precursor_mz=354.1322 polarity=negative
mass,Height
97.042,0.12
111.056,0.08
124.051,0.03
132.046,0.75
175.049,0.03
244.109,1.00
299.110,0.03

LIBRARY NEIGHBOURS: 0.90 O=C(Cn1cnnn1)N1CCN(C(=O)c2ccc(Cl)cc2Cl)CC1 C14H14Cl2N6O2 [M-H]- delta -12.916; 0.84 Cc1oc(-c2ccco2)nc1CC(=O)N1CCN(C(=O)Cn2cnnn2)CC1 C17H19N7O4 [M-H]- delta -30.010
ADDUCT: [M-H]-
NEUTRAL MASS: 355.1393
FORMULA: C16H17N7O3
FRAGMENTS: 244.109 C13H14N3O2-; 132.046 C8H6NO-; 111.056 C5H7N2O-
RDBE: 12
GROUPS: amide; pyridine; piperazine; furan
SMILES: Cc1ccc2oc(C(=O)N3CCN(C(=O)Cn4cnnn4)CC3)cc2n1
INSTRUMENT: Bruker timsTOF Pro 2
COLLISION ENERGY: 20 eV
CCS: 196.3
